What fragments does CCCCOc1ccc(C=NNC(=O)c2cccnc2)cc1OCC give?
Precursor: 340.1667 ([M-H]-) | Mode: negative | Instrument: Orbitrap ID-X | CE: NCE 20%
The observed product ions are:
mz = 162.056 h = 9 annotation = C9H8NO2-, mz = 283.097 h = 33 annotation = C15H13N3O3-, mz = 340.167 h = 100 annotation = C19H22N3O3-
